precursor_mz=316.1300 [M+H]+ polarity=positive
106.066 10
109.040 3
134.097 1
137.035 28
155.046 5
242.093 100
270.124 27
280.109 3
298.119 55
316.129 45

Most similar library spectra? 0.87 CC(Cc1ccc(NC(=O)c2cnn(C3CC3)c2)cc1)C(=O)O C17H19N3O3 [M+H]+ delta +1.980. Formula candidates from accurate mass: C12H24F2NO2PS (-2.0 ppm), C16H17N3O4 (+2.6 ppm), C12H23ClFNO5 (-6.8 ppm), C17H18FN3S (+6.9 ppm); 43 CHNOPSFCl formulas within 10 ppm. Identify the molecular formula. C16H17N3O4. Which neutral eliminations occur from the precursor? H2O (water) to 298.119, CH2O2 (formic acid (or H2O + CO)) to 270.124. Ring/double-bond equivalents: 10. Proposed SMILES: c1cc(CC(C)C(=O)O)ccc1NC(=O)c1ccc(OC)nn1. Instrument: Bruker timsTOF Pro 2. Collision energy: 20 eV. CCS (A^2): 169.6.
